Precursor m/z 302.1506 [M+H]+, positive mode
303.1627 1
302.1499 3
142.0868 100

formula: C16H19N3O3
groups: carboxylic acid, tertiary amine, benzene ring, piperidine
smiles: Cc1ccc(-c2noc(CN3CCCC(C(=O)O)C3)n2)cc1
instrument: Bruker timsTOF Pro 2
collision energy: 20 eV
ccs: 176.4
